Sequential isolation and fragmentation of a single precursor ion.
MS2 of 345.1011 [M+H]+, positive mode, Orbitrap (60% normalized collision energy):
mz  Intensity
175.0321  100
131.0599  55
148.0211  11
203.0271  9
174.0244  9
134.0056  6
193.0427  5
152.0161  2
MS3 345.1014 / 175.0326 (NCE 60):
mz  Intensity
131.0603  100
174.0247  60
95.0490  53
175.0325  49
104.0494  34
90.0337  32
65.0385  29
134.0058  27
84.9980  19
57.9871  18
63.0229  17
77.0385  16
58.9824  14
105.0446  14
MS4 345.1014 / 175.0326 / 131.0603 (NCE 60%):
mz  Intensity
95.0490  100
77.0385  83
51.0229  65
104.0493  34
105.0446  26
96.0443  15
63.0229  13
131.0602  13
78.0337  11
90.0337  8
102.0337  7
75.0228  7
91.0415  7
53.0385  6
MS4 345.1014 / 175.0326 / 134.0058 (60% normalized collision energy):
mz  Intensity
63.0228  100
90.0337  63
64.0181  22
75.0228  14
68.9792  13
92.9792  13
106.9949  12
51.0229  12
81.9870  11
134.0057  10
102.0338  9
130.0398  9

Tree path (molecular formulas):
C16H17N4O3S+, minus C7H10N2O3 gives C9H7N2S+, minus CS gives C8H7N2+
C16H17N4O3S+, minus C7H10N2O3 gives C9H7N2S+, minus C2H3N gives C7H4NS+
Neutral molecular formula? C16H16N4O3S
Write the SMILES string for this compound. CCN(C(=O)c1cccc(Nc2nccs2)c1)C1CC(=O)NC1=O
